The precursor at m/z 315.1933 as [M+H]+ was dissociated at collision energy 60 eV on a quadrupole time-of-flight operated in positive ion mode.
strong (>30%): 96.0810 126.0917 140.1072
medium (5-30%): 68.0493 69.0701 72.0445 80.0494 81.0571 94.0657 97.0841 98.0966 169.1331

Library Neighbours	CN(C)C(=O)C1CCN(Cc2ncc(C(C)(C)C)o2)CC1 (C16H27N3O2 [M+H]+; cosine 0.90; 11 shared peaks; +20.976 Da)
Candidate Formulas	C16H22N6O (+1.6 ppm), C12H27FN2O6 (+2.3 ppm), C15H27ClN4O (-4.2 ppm), C12H28ClFN4O2 (-7.8 ppm), C9H27N6O4P (+9.2 ppm); 23 CHNOPSFCl formulas within 10 ppm
Formula	C16H22N6O
Fragments	140.1072 C8H14NO+, 126.0917 C7H12NO+, 96.0810 C6H10N+, 94.0657 C6H8N+, 72.0445 C3H6NO+
Smiles	CCNC(=O)C1CCN(Cc2nnnn2-c2ccccc2)CC1
